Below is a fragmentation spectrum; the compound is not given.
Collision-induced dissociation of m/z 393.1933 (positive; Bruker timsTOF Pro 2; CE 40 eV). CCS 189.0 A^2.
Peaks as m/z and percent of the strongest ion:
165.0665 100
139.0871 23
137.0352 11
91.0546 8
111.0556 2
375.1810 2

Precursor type [M+H]+; M(neutral) = 393.1933 - 1.0073 = 392.1860 Da.
90 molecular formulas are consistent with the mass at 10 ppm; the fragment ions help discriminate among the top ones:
C19H25FN4O4 +0.1 ppm, 100%
C16H30Cl2N6O +0.5 ppm, 100%
C20H29N2O4P -1.2 ppm, 100%
C22H24N4O3 +3.0 ppm, 100%
Coverage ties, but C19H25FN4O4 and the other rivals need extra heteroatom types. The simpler C22H24N4O3 is right (+3.0 ppm; RDBE 13).
Can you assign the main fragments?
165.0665 C8H9N2O2+, loss of C14H16N2O
139.0871 C7H11N2O+, loss of C15H14N2O2
137.0352 C6H5N2O2+, loss of C16H20N2O
91.0546 C7H7+, loss of C15H18N4O3; benzyl/tropylium
Hence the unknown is CCn1ccc(=O)c(NC(=O)C2CCOC2c2cnn(Cc3ccccc3)c2)c1, corresponding to C22H24N4O3.
